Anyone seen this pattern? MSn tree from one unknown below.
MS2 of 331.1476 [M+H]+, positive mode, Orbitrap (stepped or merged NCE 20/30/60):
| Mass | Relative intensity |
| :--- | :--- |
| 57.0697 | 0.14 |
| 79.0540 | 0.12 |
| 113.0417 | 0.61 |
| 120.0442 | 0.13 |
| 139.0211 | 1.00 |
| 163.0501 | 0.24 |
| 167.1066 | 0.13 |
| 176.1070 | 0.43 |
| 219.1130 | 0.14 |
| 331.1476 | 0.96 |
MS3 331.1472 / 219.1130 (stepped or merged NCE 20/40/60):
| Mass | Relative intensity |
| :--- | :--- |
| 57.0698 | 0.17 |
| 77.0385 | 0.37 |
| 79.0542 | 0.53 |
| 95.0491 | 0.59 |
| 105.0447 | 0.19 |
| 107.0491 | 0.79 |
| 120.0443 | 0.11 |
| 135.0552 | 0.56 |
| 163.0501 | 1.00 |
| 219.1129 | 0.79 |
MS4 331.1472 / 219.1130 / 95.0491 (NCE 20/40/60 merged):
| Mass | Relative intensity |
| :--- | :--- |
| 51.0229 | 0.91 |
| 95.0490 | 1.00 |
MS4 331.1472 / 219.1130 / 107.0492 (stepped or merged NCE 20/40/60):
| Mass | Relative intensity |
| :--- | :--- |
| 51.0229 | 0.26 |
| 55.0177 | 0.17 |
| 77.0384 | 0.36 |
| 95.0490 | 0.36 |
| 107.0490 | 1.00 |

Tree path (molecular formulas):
C18H23N2O2S+, minus C6H8S gives C12H15N2O2+, minus C6H8N2O gives C6H7O+
C18H23N2O2S+, minus C6H8S gives C12H15N2O2+, minus C5H8N2O gives C7H7O+
1. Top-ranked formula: C18H22N2O2S
2. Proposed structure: CCCCOc1cccc(C=NNC(=O)c2csc(C)c2C)c1
